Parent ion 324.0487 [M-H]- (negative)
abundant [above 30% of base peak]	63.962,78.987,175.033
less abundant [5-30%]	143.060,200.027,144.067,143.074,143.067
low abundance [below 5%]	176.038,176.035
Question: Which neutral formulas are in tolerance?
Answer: C13H15N3O3S2 (+1.5 ppm), C8H10F3N7O2S (-2.8 ppm), C10H17Cl2N5OS (+8.9 ppm); 81 CHNOPSFCl formulas within 10 ppm
Question: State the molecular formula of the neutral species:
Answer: C13H15N3O3S2
Question: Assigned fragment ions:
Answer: 175.033 C9H7N2S-; 78.987 CH3O2S-; 63.962 O2S-
Question: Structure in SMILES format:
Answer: c1cccc(-c2cc(NC(=O)NCCS(C)(=O)=O)sn2)c1
Question: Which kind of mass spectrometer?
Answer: Bruker timsTOF Pro 2
Question: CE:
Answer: 60 eV
Question: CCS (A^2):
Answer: 176.5
